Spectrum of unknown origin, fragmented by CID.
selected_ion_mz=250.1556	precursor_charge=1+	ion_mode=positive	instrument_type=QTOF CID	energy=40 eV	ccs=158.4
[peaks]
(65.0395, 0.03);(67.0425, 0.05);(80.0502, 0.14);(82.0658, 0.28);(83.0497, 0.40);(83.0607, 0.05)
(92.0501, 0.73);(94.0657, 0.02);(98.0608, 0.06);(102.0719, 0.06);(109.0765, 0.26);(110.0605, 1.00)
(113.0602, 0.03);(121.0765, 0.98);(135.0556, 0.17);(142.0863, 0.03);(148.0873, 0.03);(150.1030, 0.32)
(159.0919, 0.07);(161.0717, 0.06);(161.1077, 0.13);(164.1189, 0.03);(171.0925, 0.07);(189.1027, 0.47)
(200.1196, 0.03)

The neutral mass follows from [M+H]+ as 250.1556 - 1.0073 = 249.1483 Da.
Filtering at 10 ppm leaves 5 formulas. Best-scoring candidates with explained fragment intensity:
C10H20FN3O3 -2.2 ppm, 18%
C13H19N3O2 +2.4 ppm, 97%
C11H24NO3P -4.2 ppm, 16%
C8H20ClN7 +5.8 ppm, 20%
The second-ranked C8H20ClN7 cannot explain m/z 161.1077, whereas C13H19N3O2 assigns it as C10H13N2+.
Of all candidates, C13H19N3O2 explains the product ions best (+2.4 ppm, RDBE 6).
Assigned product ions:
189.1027 C11H13N2O+, loss of C2H7NO
150.1030 C8H12N3+, loss of C5H8O2
121.0765 C7H9N2+, loss of C6H11NO2
110.0605 C6H8NO+, loss of C7H12N2O
92.0501 C6H6N+, loss of C7H14N2O2
83.0497 C5H7O+, loss of C8H13N3O
82.0658 C5H8N+, loss of C8H12N2O2
Cleaved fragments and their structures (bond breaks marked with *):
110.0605 *CC1(C(*)=O)CCNC1
92.0501 *c1cccc(C)n1
82.0658 *CC1(*)CCNC1
Compound: COCC1(C(=O)Nc2cccc(C)n2)CCNC1; Formula: C13H19N3O2
